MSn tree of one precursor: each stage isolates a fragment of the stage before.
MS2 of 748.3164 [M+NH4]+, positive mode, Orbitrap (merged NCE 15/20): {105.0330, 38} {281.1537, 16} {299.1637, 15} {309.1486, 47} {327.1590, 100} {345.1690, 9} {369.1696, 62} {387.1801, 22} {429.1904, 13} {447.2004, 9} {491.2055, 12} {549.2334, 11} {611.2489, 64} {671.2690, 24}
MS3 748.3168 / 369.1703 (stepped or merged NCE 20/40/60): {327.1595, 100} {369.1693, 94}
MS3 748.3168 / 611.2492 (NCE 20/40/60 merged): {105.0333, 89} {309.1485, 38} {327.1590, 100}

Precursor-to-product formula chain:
C37H50NO15+, minus C4H11NO4 gives C33H39O11+
{"formula": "C37H46O15", "np_class": "Terpenoids; Diterpenoids; Jatrophane diterpenoids", "name": "Kansuinin A", "smiles": "C=C1C(OC(C)=O)C(OC(=O)c2ccccc2)C(OC(C)=O)C(C)(C)C2OC(O)(C(C)C2=O)C2(OC(C)=O)CC(C)C(OC(C)=O)C2C1OC(C)=O"}
